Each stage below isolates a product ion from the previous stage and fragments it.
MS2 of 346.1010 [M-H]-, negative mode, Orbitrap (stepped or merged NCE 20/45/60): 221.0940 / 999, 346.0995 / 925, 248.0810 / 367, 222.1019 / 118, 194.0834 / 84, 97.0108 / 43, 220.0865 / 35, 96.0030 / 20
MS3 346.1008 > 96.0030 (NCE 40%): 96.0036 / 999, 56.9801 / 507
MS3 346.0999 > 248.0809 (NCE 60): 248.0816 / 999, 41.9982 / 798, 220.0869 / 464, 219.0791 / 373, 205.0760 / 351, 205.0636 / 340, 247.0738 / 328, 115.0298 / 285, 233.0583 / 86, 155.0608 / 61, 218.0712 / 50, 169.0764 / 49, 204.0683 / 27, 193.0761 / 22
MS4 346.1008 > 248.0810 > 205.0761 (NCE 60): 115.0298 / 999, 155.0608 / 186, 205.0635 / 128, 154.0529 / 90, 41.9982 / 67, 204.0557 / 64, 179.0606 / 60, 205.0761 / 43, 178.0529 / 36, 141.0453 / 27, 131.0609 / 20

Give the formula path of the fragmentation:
C20H16N3OS- -(C15H12N3O)-> C5H4S-
C20H16N3OS- -(C5H6S)-> C15H10N3O- -(CHNO)-> C14H9N2-
FORMULA	C20H17N3OS
SMILES	Cc1ccc2nc(-c3ccc(NC(=O)Cc4cccs4)cc3)[nH]c2c1
NAME	N-[4-(5-methyl-1H-benzimidazol-2-yl)phenyl]-2-(2-thienyl)acetamide
